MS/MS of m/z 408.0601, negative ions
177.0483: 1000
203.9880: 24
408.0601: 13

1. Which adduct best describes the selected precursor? [M-H]-
2. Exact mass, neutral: 409.0685
3. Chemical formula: C18H20ClN3O2S2
4. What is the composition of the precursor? C18H19ClN3O2S2-
5. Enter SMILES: Cc1nn(CCNS(=O)(=O)c2cccc(Cl)c2C)c(C)c1-c1ccsc1
6. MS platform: Orbitrap ID-X
7. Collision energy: 45% (normalized)
